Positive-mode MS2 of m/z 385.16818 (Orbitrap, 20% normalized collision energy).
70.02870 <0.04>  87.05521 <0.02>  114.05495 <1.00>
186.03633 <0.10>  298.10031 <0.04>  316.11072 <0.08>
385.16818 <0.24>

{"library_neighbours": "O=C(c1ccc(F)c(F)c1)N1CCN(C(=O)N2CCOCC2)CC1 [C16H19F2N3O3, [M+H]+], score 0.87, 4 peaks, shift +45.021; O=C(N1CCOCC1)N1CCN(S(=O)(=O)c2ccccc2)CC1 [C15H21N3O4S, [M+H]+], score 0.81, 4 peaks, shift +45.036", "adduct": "[M+H]+", "neutral_mass": "384.1609", "candidate_formulas": "C17H22F2N4O4 (0.0 ppm), C12H20N10O5 (-2.4 ppm), C21H30Cl2O2 (-3.6 ppm); 50 CHNOPSFCl formulas within 5 ppm", "formula": "C17H22F2N4O4", "fragments": "298.10031 C13H14F2N3O3+, 186.03633 C8H6F2NO2+, 114.05495 C5H8NO2+, 70.02870 C3H4NO+", "smiles": "O=C(c1ccnc(OCC(F)F)c1)N1CCN(C(=O)N2CCOCC2)CC1"}
